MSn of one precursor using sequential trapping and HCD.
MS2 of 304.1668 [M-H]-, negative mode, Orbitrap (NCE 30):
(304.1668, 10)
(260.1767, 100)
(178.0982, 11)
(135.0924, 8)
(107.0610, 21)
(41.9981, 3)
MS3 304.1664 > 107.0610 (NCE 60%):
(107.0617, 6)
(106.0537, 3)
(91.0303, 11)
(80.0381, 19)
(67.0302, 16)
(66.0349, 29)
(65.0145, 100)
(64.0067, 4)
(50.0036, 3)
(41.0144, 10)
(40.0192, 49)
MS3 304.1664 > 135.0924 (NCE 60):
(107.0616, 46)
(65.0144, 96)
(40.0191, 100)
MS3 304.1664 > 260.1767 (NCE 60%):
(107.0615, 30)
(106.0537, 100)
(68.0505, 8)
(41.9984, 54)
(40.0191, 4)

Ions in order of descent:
C16H22N3O3- -(C10H15NO3)-> C6H7N2-
C16H22N3O3- -(C8H11NO3)-> C8H11N2-
C16H22N3O3- -(CO2)-> C15H22N3O-
Predicted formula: C16H23N3O3. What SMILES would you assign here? CCn1cc(C(=O)N2CCCCC2CC(=O)O)c(C2CC2)n1.
